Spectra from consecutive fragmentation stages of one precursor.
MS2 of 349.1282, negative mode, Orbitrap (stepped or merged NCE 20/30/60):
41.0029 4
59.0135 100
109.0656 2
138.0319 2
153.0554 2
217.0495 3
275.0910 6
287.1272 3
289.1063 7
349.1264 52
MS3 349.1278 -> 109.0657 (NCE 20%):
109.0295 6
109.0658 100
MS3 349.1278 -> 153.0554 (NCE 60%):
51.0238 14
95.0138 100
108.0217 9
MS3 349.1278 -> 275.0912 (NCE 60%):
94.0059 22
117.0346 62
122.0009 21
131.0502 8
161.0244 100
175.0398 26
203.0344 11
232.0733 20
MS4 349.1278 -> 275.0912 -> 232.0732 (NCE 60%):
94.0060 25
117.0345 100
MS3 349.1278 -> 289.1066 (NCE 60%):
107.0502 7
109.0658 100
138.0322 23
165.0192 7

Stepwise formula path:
C18H21O7- -(C11H12O6)-> C7H9O-
C18H21O7- -(C3H6O2)-> C15H15O5- -(C2H3O)-> C13H12O4-
C18H21O7- -(C2H4O2)-> C16H17O5-
Precursor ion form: [M-H]-. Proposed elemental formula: C18H22O7. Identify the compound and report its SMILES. COc1cc(OC)c2c(=O)cc(CC(O)CCCCC(=O)O)oc2c1. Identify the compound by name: 7-(5,7-Dimethoxy-4-oxochromen-2-yl)-6-hydroxyheptanoic acid.
